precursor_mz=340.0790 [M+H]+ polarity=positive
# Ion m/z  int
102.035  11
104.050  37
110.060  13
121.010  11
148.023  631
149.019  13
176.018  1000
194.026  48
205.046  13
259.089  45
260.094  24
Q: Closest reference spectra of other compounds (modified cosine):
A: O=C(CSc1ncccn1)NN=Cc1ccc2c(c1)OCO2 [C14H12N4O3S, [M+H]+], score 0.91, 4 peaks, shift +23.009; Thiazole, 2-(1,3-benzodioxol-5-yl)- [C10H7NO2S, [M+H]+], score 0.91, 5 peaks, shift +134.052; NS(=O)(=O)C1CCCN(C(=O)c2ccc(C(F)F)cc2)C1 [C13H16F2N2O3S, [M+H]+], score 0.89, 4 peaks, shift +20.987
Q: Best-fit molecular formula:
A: C14H17N3O3S2
Q: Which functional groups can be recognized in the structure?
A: amide, sulfonamide, benzene ring, piperidine
Q: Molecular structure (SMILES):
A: Cc1ccc2snc(C(=O)N3CCCC(S(N)(=O)=O)C3)c2c1
Q: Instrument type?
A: Bruker timsTOF Pro 2
Q: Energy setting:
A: 40 eV
Q: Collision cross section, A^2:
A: 172.7
